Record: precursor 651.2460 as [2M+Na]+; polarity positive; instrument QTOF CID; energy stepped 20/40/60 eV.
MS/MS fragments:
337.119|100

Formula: C15H15FN6O
Precursor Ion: C30H30F2N12NaO2+
Fragments: 337.119 C15H15FN6NaO+
